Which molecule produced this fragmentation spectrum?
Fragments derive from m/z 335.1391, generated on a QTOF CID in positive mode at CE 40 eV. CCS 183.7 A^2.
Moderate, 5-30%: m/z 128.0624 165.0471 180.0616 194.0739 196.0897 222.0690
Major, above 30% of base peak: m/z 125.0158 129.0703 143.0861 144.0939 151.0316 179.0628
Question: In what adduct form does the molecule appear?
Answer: [M+H]+
Question: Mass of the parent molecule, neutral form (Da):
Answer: 334.1309
Question: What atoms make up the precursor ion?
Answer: C15H20ClN6O+
Question: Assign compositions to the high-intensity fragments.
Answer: 179.0628 C11H12Cl+, 144.0939 C11H12+, 125.0158 C7H6Cl+
Question: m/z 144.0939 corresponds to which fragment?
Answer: C11H12+
Question: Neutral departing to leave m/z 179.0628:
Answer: C4H8N6O
Question: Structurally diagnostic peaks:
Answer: 125.0158 = chlorobenzyl
Question: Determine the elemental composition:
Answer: C15H19ClN6O
Question: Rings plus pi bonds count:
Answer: 9
Question: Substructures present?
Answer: urea; benzene ring; piperidine; aryl chloride
Question: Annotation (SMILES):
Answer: Cn1nnc(CNC(=O)N2CCC(c3cccc(Cl)c3)CC2)n1
